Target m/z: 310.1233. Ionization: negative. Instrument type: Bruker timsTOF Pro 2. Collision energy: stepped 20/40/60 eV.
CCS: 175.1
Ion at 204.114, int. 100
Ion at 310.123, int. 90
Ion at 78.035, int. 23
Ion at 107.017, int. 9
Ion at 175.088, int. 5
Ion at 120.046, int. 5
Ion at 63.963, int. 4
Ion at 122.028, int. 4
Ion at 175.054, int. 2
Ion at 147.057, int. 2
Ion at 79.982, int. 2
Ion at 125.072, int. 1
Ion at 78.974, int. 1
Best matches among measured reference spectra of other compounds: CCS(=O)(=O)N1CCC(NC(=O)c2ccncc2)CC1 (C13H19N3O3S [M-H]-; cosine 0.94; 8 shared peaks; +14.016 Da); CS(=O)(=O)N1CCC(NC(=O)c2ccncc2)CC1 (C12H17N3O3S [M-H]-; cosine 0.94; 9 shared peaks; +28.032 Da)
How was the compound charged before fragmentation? [M-H]-
Possible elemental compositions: C14H21N3O3S (+0.7 ppm), C15H14FN7 (+3.6 ppm), C15H22NO4P (+6.2 ppm), C14H18FN3O4 (+7.8 ppm); 34 CHNOPSFCl formulas within 10 ppm
Which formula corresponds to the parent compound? C14H21N3O3S
MS2 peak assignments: 204.114 C11H14N3O-; 107.017 C3H7O2S-; 78.035 C5H4N-
Structure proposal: CCCS(=O)(=O)N1CCC(NC(=O)c2ccncc2)CC1
